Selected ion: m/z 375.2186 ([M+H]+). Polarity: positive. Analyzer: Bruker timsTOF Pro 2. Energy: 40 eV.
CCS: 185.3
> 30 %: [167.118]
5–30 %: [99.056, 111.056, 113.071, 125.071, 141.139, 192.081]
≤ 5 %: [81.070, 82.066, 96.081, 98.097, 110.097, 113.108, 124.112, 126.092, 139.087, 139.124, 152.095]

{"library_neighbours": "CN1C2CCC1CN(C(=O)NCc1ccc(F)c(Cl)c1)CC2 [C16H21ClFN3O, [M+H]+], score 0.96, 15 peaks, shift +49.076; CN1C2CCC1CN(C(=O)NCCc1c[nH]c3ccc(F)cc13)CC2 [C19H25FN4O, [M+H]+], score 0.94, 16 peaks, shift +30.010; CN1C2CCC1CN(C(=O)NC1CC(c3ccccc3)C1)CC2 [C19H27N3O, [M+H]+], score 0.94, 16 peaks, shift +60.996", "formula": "C23H26N4O", "fragments": "192.081 C14H10N+; 167.118 C9H15N2O+; 111.056 C5H7N2O+", "smiles": "CN1C2CCC1CN(C(=O)NCc1ccc(-c3ccccc3C#N)cc1)CC2"}
